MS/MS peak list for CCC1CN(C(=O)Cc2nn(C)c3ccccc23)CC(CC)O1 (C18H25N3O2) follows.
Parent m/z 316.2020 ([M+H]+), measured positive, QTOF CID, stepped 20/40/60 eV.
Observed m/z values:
m/z: 145.077 316.203 144.139 118.066 91.055 126.128 173.072 298.192 117.058 244.145
INTENSITY: 1.00 0.95 0.27 0.14 0.13 0.09 0.06 0.04 0.04 0.04
